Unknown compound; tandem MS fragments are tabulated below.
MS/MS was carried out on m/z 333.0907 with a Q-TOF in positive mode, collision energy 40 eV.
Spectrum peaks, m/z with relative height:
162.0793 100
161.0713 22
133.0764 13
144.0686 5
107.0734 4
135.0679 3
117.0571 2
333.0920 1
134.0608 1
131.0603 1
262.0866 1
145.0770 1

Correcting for [M+H]+, the parent compound comes out at 333.0907 - 1.0073 = 332.0834 Da.
Of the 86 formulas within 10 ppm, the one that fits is C16H16N2O4S (+1.0 ppm, RDBE 10).
The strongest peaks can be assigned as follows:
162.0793 C9H10N2O+, loss of C7H7O3S
161.0713 C9H9N2O+, loss of C7H8O3S
144.0686 C9H8N2+, loss of C7H9O4S
133.0764 C8H9N2+, loss of C8H8O4S
107.0734 C7H9N+, loss of C9H8NO4S
Solution: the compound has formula C16H16N2O4S and SMILES COc1ccccc1S(=O)(=O)Nc1ccc2c(c1)CCC(=O)N2.
